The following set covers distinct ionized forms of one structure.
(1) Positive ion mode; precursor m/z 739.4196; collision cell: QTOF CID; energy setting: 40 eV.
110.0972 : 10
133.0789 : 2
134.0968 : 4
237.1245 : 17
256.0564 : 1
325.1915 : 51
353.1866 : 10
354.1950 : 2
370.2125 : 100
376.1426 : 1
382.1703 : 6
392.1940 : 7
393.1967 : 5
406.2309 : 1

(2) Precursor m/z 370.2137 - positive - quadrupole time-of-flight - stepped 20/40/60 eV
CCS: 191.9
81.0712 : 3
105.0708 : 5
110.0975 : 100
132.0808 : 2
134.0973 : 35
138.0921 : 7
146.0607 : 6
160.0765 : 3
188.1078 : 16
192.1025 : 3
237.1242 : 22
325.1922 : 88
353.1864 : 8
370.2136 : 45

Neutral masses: 369.2062 from 739.4196 as [2M+H]+; 369.2064 from 370.2137 as [M+H]+.
Assigned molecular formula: C21H27N3O3. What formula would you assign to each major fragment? from the [2M+H]+ precursor, 370.2125 C21H28N3O3+; 353.1866 C21H25N2O3+; 325.1915 C20H25N2O2+; 237.1245 C12H17N2O3+; 110.0972 C7H12N+. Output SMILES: Cc1cccc(N2CC(C(=O)N3CC4CCCC4C3C(N)=O)CC2=O)c1C.
